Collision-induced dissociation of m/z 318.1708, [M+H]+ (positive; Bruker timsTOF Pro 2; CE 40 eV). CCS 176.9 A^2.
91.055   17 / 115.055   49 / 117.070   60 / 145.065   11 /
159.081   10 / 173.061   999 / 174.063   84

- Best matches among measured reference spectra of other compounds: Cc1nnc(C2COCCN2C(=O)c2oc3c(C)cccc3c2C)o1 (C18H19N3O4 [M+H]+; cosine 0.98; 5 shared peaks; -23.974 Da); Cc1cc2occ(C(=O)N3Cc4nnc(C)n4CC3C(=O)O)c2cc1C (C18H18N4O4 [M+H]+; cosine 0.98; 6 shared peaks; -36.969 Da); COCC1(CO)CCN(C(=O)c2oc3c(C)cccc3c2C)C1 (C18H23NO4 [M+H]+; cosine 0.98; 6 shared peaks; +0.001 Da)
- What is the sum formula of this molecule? C18H23NO4
- Determine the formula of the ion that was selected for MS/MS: C18H24NO4+
- Major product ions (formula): 173.061 C11H9O2+; 117.070 C9H9+; 115.055 C9H7+
- Any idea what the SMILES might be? C(OC)C1(O)CCN(C(=O)c2oc3c(C)cccc3c2C)CC1
